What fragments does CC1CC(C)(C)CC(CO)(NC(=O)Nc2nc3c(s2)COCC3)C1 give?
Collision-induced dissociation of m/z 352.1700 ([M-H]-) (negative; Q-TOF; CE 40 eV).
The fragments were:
196.134	31	C11H18NO2-
155.029	101	C6H7N2OS-
125.018	999	C5H5N2S-
83.992	121	C3H2NS-
Ion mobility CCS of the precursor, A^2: 190.1
